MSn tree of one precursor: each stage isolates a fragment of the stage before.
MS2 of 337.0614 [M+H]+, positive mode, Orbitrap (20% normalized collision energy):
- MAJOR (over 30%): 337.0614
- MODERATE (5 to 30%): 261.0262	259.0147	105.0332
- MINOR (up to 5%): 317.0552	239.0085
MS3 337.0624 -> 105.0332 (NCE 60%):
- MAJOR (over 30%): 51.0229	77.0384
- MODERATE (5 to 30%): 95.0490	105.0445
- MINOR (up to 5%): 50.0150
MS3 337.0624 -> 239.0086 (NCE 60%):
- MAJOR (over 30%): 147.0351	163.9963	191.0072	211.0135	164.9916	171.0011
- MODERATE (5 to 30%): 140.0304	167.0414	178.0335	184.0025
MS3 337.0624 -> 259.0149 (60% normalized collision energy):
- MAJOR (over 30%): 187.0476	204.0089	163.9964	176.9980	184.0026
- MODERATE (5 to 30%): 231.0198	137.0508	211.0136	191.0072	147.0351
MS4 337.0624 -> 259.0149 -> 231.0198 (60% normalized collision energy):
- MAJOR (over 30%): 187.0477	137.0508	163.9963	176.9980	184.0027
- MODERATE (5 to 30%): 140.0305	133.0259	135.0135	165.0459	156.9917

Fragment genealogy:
C16H12F3N2OS+ -(C9H7F3N2S)-> C7H5O+
C16H12F3N2OS+ -(C6H7F)-> C10H5F2N2OS+
C16H12F3N2OS+ -(C6H6)-> C10H6F3N2OS+ -(CO)-> C9H6F3N2S+
Elemental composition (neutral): C16H11F3N2OS
Inferred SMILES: c12c(C)cc(C(F)(F)F)nc1sc(C(=O)c1ccccc1)c2N
Which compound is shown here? [3-amino-4-methyl-6-(trifluoromethyl)thieno[2,3-b]pyridin-2-yl](phenyl)methanone
